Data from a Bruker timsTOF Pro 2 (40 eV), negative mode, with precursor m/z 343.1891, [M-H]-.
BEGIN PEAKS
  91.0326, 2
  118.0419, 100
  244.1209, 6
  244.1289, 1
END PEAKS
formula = C17H24N6O2
fragments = 244.1209 C12H14N5O-, 118.0419 C6H4N3-
smiles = c1cc(C(=O)NC2CCN(C(=O)NC(C)(C)C)CC2)cn2cnnc12
